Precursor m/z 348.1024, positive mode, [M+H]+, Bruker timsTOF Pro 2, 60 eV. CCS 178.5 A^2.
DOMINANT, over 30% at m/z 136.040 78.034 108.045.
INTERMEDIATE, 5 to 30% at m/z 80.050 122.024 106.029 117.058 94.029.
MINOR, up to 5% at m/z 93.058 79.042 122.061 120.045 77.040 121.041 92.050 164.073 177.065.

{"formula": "C16H17N3O4S", "smiles": "COc1ncccc1C(=O)N1CC(S(=O)(=O)Nc2ccccc2)C1"}
